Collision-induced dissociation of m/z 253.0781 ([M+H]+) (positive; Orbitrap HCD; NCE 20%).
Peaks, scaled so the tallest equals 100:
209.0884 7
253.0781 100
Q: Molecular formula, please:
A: C12H10F2N2O2
Q: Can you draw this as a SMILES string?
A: Cc1nn(-c2ccc(F)cc2F)c(C)c1C(=O)O
